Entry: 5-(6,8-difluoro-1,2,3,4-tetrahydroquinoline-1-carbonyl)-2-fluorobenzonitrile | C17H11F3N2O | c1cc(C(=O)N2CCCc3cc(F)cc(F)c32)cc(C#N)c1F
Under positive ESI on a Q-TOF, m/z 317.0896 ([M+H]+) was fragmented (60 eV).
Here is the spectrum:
- MAJOR (>30%): 100.019; 120.025; 148.020; 148.031
- MODERATE (5-30%): 99.011; 134.041; 135.048; 149.028
- MINOR (<5%): 93.014; 103.055; 107.030; 138.035
Collision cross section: 167.8
